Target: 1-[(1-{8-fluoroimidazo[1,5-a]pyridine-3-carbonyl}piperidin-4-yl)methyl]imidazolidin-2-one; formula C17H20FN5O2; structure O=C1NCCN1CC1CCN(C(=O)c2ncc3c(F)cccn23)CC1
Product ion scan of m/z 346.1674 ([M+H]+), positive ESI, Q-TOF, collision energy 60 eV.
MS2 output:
70.030 : 5 C3H4NO+
87.056 : 6 C3H7N2O+
99.056 : 61 C4H7N2O+
108.025 : 40
110.041 : 6
135.036 : 100 C7H4FN2+
163.031 : 23 C8H4FN2O+
Collision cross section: 176.0
